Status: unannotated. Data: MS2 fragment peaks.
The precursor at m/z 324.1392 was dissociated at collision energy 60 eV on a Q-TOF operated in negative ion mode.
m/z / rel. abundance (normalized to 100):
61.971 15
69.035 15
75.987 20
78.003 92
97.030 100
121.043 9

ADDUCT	[M-H]-
FORMULA	C15H23N3O3S
SMILES	N(Cc1ccc(NC(=O)C2(O)CCC2)cc1)=S(C)(=O)N(C)C
